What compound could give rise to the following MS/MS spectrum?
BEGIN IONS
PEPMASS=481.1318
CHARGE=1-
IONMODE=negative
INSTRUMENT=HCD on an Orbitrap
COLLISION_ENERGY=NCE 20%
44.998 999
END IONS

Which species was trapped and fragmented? [M+HCOO]-
Which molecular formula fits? C20H25ClN4O3S
Can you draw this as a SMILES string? CCN1CCCn2cc(S(=O)(=O)N3CCN(c4ccc(Cl)cc4)CC3)cc2C1=O
What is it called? 8-{[4-(4-CHLOROPHENYL)PIPERAZIN-1-YL]SULFONYL}-2-ETHYL-1H,2H,3H,4H,5H-PYRROLO[1,2-A][1,4]DIAZEPIN-1-ONE
